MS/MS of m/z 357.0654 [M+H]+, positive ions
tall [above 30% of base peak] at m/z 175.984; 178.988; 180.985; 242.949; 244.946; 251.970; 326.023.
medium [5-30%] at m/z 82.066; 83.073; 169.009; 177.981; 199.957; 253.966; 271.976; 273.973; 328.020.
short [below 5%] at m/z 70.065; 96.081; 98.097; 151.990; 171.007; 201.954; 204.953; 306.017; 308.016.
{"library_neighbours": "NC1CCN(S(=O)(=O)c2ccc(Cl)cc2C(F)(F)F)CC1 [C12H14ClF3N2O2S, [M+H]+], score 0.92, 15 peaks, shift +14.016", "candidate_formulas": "C24H8N2O2 (-1.3 ppm), C13H16ClF3N2O2S (+2.3 ppm), C16H12F4N2OS (-7.1 ppm), C12H14ClN6O3P (+7.8 ppm), C9H19Cl2FN2O7 (+7.8 ppm); 143 CHNOPSFCl formulas within 10 ppm", "formula": "C13H16ClF3N2O2S", "smiles": "CNC1CCCN(S(=O)(=O)c2ccc(Cl)cc2C(F)(F)F)C1", "instrument": "Bruker timsTOF Pro 2", "collision_energy": "40 eV", "ccs": "170.8"}
